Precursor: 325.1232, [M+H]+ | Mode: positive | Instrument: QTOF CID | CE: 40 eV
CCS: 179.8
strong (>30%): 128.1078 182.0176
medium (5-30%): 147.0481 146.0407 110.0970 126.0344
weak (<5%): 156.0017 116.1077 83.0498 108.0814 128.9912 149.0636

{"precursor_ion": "C15H19ClFN4O+", "fragments": "128.1078 C7H14NO+; 116.1077 C6H14NO+; 110.0970 C7H12N+", "formula": "C15H18ClFN4O", "rdbe": "8", "smiles": "C(O)C1CCN(Cc2cn(-c3ccc(F)c(Cl)c3)nn2)CC1"}
